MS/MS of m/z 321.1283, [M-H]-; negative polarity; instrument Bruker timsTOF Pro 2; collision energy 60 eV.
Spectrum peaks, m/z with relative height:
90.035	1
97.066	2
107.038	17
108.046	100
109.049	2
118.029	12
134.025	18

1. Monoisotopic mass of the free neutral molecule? 322.1351
2. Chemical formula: C16H22N2O3S
3. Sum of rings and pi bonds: 7
4. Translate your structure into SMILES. CC(C)(C)CC(=O)N1CSCC1C(=O)Nc1ccccc1O
